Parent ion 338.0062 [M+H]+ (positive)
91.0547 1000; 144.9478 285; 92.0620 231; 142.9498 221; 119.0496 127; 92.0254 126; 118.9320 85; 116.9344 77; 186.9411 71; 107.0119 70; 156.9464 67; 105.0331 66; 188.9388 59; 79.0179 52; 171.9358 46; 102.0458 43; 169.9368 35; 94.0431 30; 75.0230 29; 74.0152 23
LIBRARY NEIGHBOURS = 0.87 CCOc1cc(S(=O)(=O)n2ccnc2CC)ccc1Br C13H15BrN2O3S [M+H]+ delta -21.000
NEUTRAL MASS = 336.9983
FORMULA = C11H16BrNO4S
SMILES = OCCCNS(=O)(=O)c1ccc(Br)c(OCC)c1
INSTRUMENT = Bruker timsTOF Pro 2
COLLISION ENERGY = 60 eV
CCS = 167.2
